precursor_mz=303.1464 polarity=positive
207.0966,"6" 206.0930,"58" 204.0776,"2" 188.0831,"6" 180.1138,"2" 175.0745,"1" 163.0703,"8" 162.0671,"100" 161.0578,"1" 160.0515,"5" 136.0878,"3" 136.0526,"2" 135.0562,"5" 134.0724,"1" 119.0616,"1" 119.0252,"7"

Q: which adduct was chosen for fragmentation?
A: [M+H]+
Q: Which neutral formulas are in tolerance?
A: C9H24Cl2N6O (+0.9 ppm), C9H20F2N4O5 (-3.5 ppm), C15H18N4O3 (+4.1 ppm), C10H24FN2O5P (-5.2 ppm); 32 CHNOPSFCl formulas within 10 ppm
Q: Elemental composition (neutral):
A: C15H18N4O3
Q: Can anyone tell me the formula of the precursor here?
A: C15H19N4O3+
Q: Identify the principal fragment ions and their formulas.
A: 206.0930 C10H12N3O2+, 188.0831 C10H10N3O+, 162.0671 C8H8N3O+, 160.0515 C8H6N3O+, 119.0252 C6H3N2O+
Q: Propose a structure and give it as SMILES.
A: O=C(NCc1ccoc1)Nc1ccc(N2CCOCC2)nc1
Q: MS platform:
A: Bruker timsTOF Pro 2
Q: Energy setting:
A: 40 eV
Q: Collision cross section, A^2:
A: 177.9
